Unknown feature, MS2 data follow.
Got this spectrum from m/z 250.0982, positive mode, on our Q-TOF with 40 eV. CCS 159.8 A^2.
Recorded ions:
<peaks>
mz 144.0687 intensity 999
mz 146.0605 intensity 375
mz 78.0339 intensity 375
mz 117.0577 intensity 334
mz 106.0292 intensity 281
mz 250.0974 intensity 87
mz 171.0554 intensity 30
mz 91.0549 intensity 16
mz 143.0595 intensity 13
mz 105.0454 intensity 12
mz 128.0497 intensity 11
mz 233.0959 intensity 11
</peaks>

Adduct [M+H]+ -> M = 250.0982 - 1.0073 = 249.0909 Da
Candidate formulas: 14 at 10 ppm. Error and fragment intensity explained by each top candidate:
C7H13ClFN7 +1.7 ppm, 97%
C12H12FN3O2 -1.7 ppm, 99%
C15H11N3O +2.9 ppm, 99%
C8H8FN9 +9.0 ppm, 71%
Parsimony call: C15H11N3O (+2.9 ppm, RDBE 12) beats C12H12FN3O2, which covers the fragments equally but needs more heteroatom kinds.
The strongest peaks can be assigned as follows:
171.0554 C10H7N2O+, loss of C5H5N
144.0687 C9H8N2+, loss of C6H4NO
106.0292 C6H4NO+, loss of C9H8N2
78.0339 C5H4N+, loss of C10H8N2O
Putative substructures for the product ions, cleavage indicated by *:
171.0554 *C(=O)Nc1cccc2ncccc12
144.0687 *Nc1cccc2ncccc12
106.0292 *C(=O)c1cccnc1
78.0339 *c1cccnc1
What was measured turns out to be O=C(Nc1cccc2ncccc12)c1cccnc1, i.e. C15H11N3O.
